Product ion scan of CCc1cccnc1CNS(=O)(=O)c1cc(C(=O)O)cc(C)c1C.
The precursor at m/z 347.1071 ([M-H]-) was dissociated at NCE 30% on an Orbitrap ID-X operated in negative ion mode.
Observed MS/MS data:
63.9620, 7 "O2S-"
64.9697, 2 "HO2S-"
169.0326, 5 "C8H9O2S-"
184.0434, 100 "C8H10NO2S-"
199.0544, 11 "C8H11N2O2S-"
213.0225, 10 "C9H9O4S-"
303.1174, 13 "C16H19N2O2S-"
347.1101, 2
